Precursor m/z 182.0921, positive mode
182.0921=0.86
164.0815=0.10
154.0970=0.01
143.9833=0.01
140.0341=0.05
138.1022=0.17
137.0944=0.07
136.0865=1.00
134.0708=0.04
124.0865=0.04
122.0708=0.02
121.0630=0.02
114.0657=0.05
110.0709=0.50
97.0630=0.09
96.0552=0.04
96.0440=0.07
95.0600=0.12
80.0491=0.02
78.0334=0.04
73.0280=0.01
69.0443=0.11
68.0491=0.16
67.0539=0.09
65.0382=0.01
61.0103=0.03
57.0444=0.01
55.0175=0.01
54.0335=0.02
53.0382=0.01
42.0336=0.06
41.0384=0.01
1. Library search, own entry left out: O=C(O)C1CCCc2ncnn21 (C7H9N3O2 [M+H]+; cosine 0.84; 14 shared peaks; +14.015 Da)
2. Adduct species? [M+H]+
3. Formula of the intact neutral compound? C8H11N3O2
4. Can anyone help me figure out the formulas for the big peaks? 164.0815 C8H10N3O+; 138.1022 C7H12N3+; 137.0944 C7H11N3+; 136.0865 C7H10N3+; 110.0709 C5H8N3+; 97.0630 C4H7N3+; 95.0600 C5H7N2+; 67.0539 C5H7+
5. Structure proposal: Cc1nc2n(n1)CC(C(=O)O)CC2
6. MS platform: Orbitrap ID-X
7. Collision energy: 45% (normalized)
